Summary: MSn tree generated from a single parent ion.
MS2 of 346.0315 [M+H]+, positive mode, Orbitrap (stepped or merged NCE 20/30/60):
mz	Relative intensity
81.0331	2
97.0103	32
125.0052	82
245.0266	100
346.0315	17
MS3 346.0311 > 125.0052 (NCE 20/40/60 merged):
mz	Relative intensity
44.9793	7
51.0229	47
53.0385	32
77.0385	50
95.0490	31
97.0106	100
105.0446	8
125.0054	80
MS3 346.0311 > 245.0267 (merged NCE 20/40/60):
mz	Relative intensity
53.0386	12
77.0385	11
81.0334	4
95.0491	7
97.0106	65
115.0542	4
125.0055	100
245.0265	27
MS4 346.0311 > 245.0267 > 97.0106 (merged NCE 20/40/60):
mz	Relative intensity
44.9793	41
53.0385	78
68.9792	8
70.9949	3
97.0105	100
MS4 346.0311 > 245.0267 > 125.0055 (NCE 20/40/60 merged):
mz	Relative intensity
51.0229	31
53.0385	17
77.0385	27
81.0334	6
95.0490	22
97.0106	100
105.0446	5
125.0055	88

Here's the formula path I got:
C15H12N3O3S2+ -(C9H7N3O2S)-> C6H5OS+
C15H12N3O3S2+ -(C2H3N3S)-> C13H9O3S+ -(C8H4O3)-> C5H5S+
C15H12N3O3S2+ -(C2H3N3S)-> C13H9O3S+ -(C7H4O2)-> C6H5OS+
Determine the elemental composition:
C15H11N3O3S2
Proposed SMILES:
O=C(Nc1nncs1)c1ccc(S(=O)(=O)c2ccccc2)cc1
